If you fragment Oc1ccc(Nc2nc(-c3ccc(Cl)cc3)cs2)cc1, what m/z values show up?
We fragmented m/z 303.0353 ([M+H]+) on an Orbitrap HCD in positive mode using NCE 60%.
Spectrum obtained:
high, 30-100% at m/z 174.025 [C9H6N2S+] 167.980 134.018 149.029.
mid, 5-30% at m/z 267.059 [C15H11N2OS+] 125.015 [C7H6Cl+] 109.052 165.024.
